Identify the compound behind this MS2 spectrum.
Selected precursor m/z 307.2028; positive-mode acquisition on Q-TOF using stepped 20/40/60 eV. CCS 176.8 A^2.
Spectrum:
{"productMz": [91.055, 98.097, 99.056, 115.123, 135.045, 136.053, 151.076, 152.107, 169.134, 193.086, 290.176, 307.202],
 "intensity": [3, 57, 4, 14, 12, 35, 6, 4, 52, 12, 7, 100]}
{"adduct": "[M+H]+", "formula": "C17H26N2O3", "smiles": "O(C)c1cc(C)ccc1OCCC(=O)N1CCC(N)CC1C"}
